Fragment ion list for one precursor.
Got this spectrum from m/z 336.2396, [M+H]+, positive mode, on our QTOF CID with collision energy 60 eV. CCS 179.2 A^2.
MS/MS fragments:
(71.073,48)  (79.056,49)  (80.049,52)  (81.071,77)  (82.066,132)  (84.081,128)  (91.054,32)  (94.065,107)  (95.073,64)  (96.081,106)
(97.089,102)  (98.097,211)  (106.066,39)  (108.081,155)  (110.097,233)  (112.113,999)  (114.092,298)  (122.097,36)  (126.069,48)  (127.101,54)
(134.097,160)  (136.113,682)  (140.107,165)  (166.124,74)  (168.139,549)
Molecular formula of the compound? C17H29N5O2. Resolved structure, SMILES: COC1CCN(C2CCCC2N(C)Cc2nnc3n2CCOC3)C1.
